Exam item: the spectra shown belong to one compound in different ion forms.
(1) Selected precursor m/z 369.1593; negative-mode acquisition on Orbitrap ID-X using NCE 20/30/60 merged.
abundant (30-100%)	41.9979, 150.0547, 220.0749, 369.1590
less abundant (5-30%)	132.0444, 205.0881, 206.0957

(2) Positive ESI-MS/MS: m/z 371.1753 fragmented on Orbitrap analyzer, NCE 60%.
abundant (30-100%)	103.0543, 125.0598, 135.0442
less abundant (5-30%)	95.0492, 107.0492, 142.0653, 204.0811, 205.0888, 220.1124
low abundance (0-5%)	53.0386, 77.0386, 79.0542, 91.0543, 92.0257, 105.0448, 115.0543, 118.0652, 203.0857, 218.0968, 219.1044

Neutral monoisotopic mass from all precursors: 370.1666 from 369.1593 as [M-H]-, 370.1680 from 371.1753 as [M+H]+.
formula: C24H22N2O2
fragments: from the [M-H]- precursor, 220.0749 C15H10NO-, 205.0881 C15H11N-, 150.0547 C8H8NO2-, 132.0444 C8H6NO-, 41.9979 CNO-
class: Organoheterocyclic compounds > Indoles and derivatives
smiles: COc1cccc(C(=O)NCC(c2ccccc2)c2c[nH]c3ccccc23)c1
